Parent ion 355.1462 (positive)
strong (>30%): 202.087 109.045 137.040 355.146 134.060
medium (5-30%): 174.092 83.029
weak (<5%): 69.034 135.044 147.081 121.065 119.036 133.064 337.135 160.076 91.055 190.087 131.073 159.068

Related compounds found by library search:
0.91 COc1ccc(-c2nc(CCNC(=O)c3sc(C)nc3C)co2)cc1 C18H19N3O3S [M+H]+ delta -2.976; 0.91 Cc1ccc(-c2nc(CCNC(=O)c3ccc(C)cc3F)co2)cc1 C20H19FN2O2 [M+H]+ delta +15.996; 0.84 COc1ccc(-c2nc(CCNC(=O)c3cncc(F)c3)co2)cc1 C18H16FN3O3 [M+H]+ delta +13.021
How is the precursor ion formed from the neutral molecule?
[M+H]+
Possible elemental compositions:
C20H19FN2O3 (+2.7 ppm), C16H25ClF2O4 (-5.7 ppm), C20H22ClF3 (+7.7 ppm); 76 CHNOPSFCl formulas within 10 ppm
Give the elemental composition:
C20H19FN2O3
Exercise: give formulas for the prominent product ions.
137.040 C8H6FO+, 134.060 C8H8NO+, 109.045 C7H6F+
List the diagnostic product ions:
109.045 = fluorobenzyl
Annotation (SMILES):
COc1ccc(-c2nc(CCNC(=O)c3cccc(F)c3C)co2)cc1
Which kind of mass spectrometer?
Bruker timsTOF Pro 2
CE:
20/40/60 eV combined
Collision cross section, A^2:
184.8
